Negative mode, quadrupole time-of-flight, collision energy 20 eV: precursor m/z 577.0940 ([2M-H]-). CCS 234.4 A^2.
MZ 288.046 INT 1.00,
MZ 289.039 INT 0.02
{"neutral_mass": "289.0506", "formula": "C15H12ClNO3", "smiles": "OC(=O)c1cccc(CNC(=O)c2cccc(Cl)c2)c1"}
